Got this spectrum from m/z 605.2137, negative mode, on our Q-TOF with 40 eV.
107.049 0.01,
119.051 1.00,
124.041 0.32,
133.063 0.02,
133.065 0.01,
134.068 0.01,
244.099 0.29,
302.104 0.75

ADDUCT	[2M-H]-
FORMULA	C16H17NO5
FRAGMENTS	302.104 C16H16NO5-; 244.099 C14H14NO3-; 124.041 C6H6NO2-; 119.051 C8H7O-
SMILES	Cc1cc(C(=O)NC(C)c2ccc(OCC(=O)O)cc2)co1
